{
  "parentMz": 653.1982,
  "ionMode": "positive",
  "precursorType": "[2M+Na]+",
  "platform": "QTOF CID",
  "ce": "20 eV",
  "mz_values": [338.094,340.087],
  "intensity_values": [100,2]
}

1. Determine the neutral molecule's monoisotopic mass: 315.1041
2. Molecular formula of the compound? C16H17N3O2S
3. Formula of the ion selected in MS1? C32H34N6NaO4S2+
